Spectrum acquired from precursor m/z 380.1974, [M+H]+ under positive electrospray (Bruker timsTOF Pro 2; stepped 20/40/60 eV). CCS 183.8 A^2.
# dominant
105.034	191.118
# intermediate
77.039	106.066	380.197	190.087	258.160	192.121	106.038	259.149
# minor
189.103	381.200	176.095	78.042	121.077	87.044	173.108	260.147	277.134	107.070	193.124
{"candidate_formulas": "C22H25N3O3 (+1.4 ppm), C11H28ClF2N7O3 (-2.4 ppm), C15H30N3O6P (+7.7 ppm), C14H26FN5O6 (+9.0 ppm); 59 CHNOPSFCl formulas within 10 ppm", "formula": "C22H25N3O3", "diagnostic_ions": "105.034 = benzoyl, 77.039 = phenyl", "smiles": "Cc1cc(NC(=O)CCCNC(=O)c2ccccc2)ccc1N1CCCC1=O"}
